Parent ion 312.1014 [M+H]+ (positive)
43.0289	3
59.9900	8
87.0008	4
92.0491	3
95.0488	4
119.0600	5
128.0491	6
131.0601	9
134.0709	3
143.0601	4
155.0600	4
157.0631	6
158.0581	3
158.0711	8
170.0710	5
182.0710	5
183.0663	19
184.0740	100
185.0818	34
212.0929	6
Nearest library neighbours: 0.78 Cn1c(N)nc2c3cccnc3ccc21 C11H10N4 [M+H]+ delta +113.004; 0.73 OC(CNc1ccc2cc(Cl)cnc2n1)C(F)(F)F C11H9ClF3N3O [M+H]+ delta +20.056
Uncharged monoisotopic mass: 311.0953
State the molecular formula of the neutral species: C14H13N7S
What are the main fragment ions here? 158.0711 C9H8N3+, 157.0631 C9H7N3+, 143.0601 C9H7N2+, 128.0491 C9H6N+
Ring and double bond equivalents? 12
Which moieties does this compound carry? thioether, benzene ring, pyrazole
Common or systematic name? 4-(6-methyl-7H-[1,2,4]triazolo[3,4-b][1,3,4]thiadiazin-3-yl)-1-phenyl-1H-pyrazol-5-ylamine
Identify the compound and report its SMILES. CC1=Nn2c(nnc2-c2cnn(-c3ccccc3)c2N)SC1
Instrument: Orbitrap ID-X
Which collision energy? 60% (normalized)
